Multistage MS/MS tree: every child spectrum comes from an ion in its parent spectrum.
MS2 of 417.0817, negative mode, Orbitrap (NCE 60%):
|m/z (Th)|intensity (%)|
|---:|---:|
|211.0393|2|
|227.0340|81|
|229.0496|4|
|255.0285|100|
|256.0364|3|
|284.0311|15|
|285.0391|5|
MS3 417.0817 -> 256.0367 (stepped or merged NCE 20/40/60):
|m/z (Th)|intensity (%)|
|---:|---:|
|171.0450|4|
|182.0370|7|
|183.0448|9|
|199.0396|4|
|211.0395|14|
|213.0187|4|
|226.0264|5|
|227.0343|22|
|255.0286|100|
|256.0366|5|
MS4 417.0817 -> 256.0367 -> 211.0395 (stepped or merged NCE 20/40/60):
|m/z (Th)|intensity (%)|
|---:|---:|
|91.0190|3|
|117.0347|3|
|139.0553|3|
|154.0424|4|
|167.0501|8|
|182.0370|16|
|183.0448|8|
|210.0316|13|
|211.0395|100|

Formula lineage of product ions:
C20H17O10- -(C6H9O5)-> C14H8O5- -(CHO2)-> C13H7O3-
Adduct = [M-H]-
Formula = C20H18O10
Smiles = O=c1c(OC2OCC(O)C(O)C2O)c(-c2ccc(O)cc2)oc2cc(O)cc(O)c12
Reported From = Rosa gallica, Rosa chinensis
